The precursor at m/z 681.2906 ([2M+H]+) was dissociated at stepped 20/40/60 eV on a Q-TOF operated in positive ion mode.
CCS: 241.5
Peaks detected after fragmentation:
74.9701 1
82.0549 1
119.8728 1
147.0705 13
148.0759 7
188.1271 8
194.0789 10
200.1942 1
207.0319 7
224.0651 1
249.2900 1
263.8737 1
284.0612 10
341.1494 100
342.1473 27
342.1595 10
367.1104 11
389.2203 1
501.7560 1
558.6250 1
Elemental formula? C19H20N2O4
Looking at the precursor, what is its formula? C38H41N4O8+
Product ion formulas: 341.1494 C19H21N2O4+, 148.0759 C9H10NO+
Molecule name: rac-3-methyl-5-{methyl[(2R,3S)-2-(pyridin-3-yl)oxolan-3-yl]carbamoyl}benzoic acid
Structure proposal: Cc1cc(C(=O)O)cc(C(=O)N(C)C2CCOC2c2cccnc2)c1
